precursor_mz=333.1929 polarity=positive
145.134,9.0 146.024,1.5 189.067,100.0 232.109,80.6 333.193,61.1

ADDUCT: [M+H]+
CANDIDATE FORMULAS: C17H24N4O3 (+2.4 ppm), C11H25N8O2P (+5.5 ppm), C14H28N4O3S (-7.8 ppm), C22H24N2O (-9.8 ppm); 25 CHNOPSFCl formulas within 10 ppm
FORMULA: C17H24N4O3
FRAGMENTS: 232.109 C12H14N3O2+, 189.067 C10H9N2O2+, 145.134 C7H17N2O+
RDBE: 8
NAME: N,N-diethyl-2-{[3-(2-hydroxyethyl)-4-oxo-3,4-dihydroquinazolin-2-yl](methyl)amino}acetamide
SMILES: CCN(CC)C(=O)CN(C)c1nc2ccccc2c(=O)n1CCO
INSTRUMENT: Bruker timsTOF Pro 2
COLLISION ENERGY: 20 eV
CCS: 176.1
